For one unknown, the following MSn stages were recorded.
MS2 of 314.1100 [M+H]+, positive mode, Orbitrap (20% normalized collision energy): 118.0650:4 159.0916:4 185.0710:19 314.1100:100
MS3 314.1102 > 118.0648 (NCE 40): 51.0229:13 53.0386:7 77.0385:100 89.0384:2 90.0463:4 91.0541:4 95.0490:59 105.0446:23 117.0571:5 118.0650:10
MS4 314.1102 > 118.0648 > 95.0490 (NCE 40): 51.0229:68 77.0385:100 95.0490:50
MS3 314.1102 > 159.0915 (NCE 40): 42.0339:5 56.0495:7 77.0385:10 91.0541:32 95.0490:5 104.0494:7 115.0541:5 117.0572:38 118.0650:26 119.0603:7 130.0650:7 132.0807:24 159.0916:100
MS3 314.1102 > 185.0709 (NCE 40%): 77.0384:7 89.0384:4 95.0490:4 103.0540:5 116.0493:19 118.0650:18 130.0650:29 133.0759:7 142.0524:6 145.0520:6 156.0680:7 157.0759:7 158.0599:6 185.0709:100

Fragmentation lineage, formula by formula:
C17H14F2N3O+ -(C7H3F2NO)-> C10H11N2+
C17H14F2N3O+ -(C6H5F2N)-> C11H9N2O+
formula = C17H13F2N3O
smiles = Cc1c(C(=O)Nc2cc(F)cc(F)c2)cnn1-c1ccccc1
